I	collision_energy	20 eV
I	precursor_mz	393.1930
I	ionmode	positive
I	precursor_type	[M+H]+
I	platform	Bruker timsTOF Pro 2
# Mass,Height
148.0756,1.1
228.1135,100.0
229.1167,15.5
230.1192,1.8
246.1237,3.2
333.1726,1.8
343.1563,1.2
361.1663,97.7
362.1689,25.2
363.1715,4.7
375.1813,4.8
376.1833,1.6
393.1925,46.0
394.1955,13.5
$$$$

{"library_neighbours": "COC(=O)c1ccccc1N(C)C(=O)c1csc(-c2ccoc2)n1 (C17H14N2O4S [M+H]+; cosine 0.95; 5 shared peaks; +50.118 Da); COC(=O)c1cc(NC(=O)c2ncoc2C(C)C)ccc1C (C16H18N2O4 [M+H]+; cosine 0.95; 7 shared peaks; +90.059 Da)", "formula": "C22H24N4O3", "groups": "ester; amide; methoxy; benzene ring", "smiles": "COC(=O)Cc1ccccc1NC(=O)c1nc(C)n(-c2ccccc2C(C)C)n1"}
